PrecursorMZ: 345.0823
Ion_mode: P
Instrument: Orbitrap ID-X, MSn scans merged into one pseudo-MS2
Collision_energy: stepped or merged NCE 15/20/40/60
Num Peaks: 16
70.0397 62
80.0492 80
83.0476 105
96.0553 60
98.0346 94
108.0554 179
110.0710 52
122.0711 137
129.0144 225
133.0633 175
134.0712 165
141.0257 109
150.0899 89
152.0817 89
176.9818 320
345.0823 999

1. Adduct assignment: [M+H]+
2. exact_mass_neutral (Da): 344.0755
3. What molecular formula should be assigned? C13H14F2N4O3S
4. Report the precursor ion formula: C13H15F2N4O3S+
5. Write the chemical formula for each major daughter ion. 176.9818 C6H3F2O2S+, 150.0899 C7H10N4+, 134.0712 C7H8N3+, 133.0633 C7H7N3+, 122.0711 C6H8N3+, 108.0554 C5H6N3+, 98.0346 C3H4N3O+, 83.0476 C3H5N3+
6. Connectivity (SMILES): Fc1cc(F)ccc1S(=O)(=O)NCC1CCC(c2ncn[nH]2)O1
7. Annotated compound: 2,4-difluoro-N-{[(2R,5S)-5-(1H-1,2,4-triazol-5-yl)oxolan-2-yl]methyl}benzene-1-sulfonamide
